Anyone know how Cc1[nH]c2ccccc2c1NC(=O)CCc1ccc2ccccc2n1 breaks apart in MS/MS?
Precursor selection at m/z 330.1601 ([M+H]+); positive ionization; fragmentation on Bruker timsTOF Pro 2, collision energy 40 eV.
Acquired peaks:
strong (>30%): 156.0814 184.0765
medium (5-30%): 128.0500 142.0659 145.0765
weak (<5%): 130.0657
